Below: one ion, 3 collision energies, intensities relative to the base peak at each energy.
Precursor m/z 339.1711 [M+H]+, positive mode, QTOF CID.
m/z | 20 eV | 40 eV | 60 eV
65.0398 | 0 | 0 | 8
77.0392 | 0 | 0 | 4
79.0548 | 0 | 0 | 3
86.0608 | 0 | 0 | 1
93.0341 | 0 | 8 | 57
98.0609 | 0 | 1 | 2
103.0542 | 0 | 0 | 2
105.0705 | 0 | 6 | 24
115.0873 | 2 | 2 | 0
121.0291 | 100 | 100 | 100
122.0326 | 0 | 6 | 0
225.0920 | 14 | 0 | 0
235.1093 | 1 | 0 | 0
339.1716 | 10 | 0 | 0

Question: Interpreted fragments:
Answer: 225.0920 C15H13O2+; 121.0291 C7H5O2+; 105.0705 C8H9+; 93.0341 C6H5O+
Question: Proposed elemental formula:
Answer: C20H22N2O3
Question: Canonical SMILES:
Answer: CC(Oc1ccc(C(=O)N2CCC(C(N)=O)C2)cc1)c1ccccc1
